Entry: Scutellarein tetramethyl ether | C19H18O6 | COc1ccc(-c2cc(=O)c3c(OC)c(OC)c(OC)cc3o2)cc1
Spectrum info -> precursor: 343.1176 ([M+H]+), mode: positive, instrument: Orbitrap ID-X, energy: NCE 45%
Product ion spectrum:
• 313.0712   1000 (C17H13O6+)
• 282.0892   615 (C17H14O4+)
• 299.0922   390 (C17H15O5+)
• 327.0871   250 (C18H15O6+)
• 309.0763   225 (C18H13O5+)
• 281.0816   211 (C17H13O4+)
• 285.0765   207 (C16H13O5+)
• 310.0840   72 (C18H14O5+)
• 311.0926   69 (C18H15O5+)
• 253.0862   65 (C16H13O3+)
• 311.0553   65
• 267.0653   51 (C16H11O4+)
• 297.0767   50 (C17H13O5+)
• 150.0313   50
• 343.1184   45 (C19H19O6+)
• 280.0735   42 (C17H12O4+)
• 254.0938   41 (C16H14O3+)
• 168.0421   27
• 328.0949   26 (C18H16O6+)
• 133.0650   26
